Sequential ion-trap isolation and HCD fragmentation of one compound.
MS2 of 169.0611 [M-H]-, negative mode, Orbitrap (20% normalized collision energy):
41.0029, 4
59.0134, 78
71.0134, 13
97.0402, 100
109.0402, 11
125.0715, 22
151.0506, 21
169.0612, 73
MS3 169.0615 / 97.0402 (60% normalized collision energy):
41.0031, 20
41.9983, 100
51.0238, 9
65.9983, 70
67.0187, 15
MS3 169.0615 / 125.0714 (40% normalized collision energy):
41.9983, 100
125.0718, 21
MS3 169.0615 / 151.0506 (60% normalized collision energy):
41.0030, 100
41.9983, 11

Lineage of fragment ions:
C7H9N2O3-, minus C3H4O2 gives C4H5N2O-
C7H9N2O3-, minus CO2 gives C6H9N2O-
C7H9N2O3-, minus H2O gives C7H7N2O2-
Formula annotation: C7H10N2O3
Output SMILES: CC1=NNC(=O)C1CCC(=O)O
